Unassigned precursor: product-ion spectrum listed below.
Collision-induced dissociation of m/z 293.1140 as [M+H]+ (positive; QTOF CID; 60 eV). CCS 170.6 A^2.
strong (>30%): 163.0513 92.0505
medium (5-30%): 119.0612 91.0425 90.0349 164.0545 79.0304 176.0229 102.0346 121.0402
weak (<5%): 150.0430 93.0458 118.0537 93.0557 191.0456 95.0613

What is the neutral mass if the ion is [M+H]+? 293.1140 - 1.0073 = 292.1067 Da.
Within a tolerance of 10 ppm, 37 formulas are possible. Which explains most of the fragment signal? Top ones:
C15H20N2S2 -0.2 ppm, 92%
C14H16N2O5 +2.7 ppm, 98%
C12H13FN6O2 -5.7 ppm, 96%
Chosen: C14H16N2O5. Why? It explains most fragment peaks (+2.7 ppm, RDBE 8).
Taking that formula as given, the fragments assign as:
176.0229 C8H4N2O3+, loss of C6H13O2
163.0513 C8H7N2O2+, loss of C6H10O3
150.0430 C7H6N2O2+, loss of C7H11O3
121.0402 C6H5N2O+, loss of C8H12O4
119.0612 C7H7N2+, loss of C7H10O5
102.0346 C7H4N+, loss of C7H13NO5
92.0505 C6H6N+, loss of C8H11NO5
91.0425 C6H5N+, loss of C8H12NO5
90.0349 C6H4N+, loss of C8H13NO5
Identification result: 2,2-dimethyl-3-[(3-methyl-2-oxo-2,3-dihydro-1,3-benzoxazol-6-yl)carbamoyl]propanoic acid (C14H16N2O5) with SMILES Cn1c(=O)oc2cc(NC(=O)CC(C)(C)C(=O)O)ccc21.
